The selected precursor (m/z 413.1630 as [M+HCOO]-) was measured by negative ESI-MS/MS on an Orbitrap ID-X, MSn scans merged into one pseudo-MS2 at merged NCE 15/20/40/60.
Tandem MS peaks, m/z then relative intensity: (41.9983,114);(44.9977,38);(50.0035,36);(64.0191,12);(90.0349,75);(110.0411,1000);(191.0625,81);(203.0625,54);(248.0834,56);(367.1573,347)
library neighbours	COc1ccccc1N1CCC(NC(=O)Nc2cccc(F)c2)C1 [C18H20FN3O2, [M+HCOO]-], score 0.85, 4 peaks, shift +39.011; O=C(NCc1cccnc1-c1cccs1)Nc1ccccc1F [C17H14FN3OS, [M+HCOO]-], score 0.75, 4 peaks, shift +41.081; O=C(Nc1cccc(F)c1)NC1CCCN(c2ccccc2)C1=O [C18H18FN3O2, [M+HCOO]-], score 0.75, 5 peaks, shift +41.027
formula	C20H21FN4O2
precursor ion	C21H22FN4O4-
smiles	O=C(Nc1ccc(F)cc1)NC1CCN(C(=O)N2CCc3ccccc32)C1
